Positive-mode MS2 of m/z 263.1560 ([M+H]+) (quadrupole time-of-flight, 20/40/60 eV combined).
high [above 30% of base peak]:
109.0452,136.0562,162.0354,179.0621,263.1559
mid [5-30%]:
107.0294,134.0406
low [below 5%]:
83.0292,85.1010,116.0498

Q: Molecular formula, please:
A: C15H19FN2O
Q: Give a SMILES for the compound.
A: CC(C)(C)C(C)NC(=O)c1c[nH]c2cc(F)ccc12
